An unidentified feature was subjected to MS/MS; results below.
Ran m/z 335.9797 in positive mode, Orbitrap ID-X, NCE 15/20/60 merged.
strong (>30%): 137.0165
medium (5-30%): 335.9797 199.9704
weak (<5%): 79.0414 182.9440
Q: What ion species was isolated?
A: [M+H]+
Q: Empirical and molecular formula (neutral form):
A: C13H10BrN3OS
Q: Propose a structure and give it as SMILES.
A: S=C(NC(=O)c1ccccc1Br)Nc1ccccn1
